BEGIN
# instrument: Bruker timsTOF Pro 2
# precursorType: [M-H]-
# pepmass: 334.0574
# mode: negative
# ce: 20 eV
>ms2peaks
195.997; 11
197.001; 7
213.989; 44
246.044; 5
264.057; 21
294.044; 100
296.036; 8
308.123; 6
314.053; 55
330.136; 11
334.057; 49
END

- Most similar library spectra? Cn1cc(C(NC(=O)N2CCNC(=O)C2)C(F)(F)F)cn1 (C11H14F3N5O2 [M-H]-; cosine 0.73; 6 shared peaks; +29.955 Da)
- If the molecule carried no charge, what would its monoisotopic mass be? 335.0648
- Empirical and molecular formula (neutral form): C13H13ClF3N3O2
- Key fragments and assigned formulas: 314.053 C13H11ClF2N3O2-; 294.044 C13H10ClFN3O2-; 264.057 C12H8F2N3O2-; 246.044 C12H9ClN3O-; 195.997 C9H4ClFNO-
- Please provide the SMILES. O=C1CN(C(=O)NC(c2ccc(Cl)cc2)C(F)(F)F)CCN1
